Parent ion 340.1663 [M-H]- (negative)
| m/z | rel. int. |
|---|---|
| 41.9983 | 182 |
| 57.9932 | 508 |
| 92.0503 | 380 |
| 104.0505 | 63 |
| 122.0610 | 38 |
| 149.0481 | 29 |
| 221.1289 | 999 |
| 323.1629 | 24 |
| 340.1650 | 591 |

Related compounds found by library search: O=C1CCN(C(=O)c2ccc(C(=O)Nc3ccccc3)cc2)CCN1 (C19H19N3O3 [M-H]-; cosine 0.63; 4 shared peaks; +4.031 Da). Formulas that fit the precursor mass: C19H23N3O3 (-1.1 ppm), C15H27F3NO2P (+1.2 ppm), C12H23N9OS (-3.1 ppm); 20 CHNOPSFCl formulas within 5 ppm. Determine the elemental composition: C19H23N3O3. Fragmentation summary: 221.1289 C12H17N2O2-, 92.0503 C6H6N-, 57.9932 CNO2-. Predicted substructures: amide; urea; benzene ring. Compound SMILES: CCCCN(Cc1ccc(C(=O)NO)cc1)C(=O)Nc1ccccc1. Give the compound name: Nexturastat A. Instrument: Orbitrap ID-X, MSn scans merged into one pseudo-MS2. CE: NCE 20/30/40/60 merged.
